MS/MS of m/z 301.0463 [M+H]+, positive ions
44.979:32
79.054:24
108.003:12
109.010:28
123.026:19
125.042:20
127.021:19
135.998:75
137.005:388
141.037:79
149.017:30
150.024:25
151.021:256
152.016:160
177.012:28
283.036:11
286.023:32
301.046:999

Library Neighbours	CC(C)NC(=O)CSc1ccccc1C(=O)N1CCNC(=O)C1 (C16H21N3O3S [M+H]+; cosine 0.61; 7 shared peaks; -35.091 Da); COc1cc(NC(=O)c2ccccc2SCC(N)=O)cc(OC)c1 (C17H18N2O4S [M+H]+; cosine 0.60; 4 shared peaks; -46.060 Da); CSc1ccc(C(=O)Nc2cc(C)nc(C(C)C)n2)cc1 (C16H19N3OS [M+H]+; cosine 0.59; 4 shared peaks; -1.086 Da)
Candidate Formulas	C15H12N2OS2 (-0.3 ppm), C7H14ClFN6S2 (-1.2 ppm), C6H12F4N2O5S (-4.3 ppm); 34 CHNOPSFCl formulas within 5 ppm
Formula	C15H12N2OS2
Precursor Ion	C15H13N2OS2+
Fragments	286.023 C14H10N2OS2+, 152.016 C7H6NOS+, 151.021 C8H7OS+, 137.005 C7H5OS+, 135.998 C7H4OS+, 44.979 CHS+
Rdbe	11
Smiles	CSc1cccc(C(=O)Nc2ccc3scnc3c2)c1
Instrument	Orbitrap ID-X
Collision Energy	merged NCE 20/45/60
